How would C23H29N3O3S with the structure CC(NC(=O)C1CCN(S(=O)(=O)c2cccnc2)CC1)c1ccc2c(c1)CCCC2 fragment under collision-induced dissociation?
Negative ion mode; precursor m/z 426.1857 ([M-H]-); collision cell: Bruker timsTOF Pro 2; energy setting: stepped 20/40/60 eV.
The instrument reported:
#1 78.035|7 C5H4N-
#2 93.046|9
#3 141.996|33 C5H4NO2S-
#4 157.008|81 C5H5N2O2S-
#5 225.068|3
#6 426.187|100 C23H28N3O3S-
CCS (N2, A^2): 201.1
